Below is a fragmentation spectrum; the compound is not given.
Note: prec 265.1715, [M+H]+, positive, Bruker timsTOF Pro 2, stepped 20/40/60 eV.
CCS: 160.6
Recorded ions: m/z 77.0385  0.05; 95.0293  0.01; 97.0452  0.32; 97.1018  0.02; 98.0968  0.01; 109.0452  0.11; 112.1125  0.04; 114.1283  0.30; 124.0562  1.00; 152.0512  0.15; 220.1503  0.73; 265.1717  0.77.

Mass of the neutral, [M+H]+ basis: 265.1715 - 1.0073 = 264.1642 Da
Got 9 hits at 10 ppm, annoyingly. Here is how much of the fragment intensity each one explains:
C15H21FN2O +1.6 ppm, 100%
C18H20N2 +6.0 ppm, 15%
C15H24N2S -6.8 ppm, 15%
C8H18F2N8 +7.5 ppm, 25%
In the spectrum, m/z 220.1503 is attributed to C14H19FN+ from C15H21FN2O, which C8H18F2N8 cannot reproduce.
C15H21FN2O accounts for the largest share of fragment intensity and is selected (+1.6 ppm, RDBE 6).
Assign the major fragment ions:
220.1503 C14H19FN+, loss of formamide (or NH3 + CO) (CH3NO)
152.0512 C8H7FNO+, loss of C7H15N
124.0562 C7H7FN+, loss of C8H15NO
114.1283 C7H16N+, loss of C8H6FNO
97.0452 C6H6F+, loss of C9H16N2O
Substructures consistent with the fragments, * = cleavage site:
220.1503 *C(c1ccc(F)cc1)N1CC(C)CC(C)C1
152.0512 *C(C(N)=O)c1ccc(F)cc1
114.1283 *N1CC(C)CC(C)C1
97.0452 *c1ccc(F)cc1
Match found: C15H21FN2O / CC1CC(C)CN(C(C(N)=O)c2ccc(F)cc2)C1
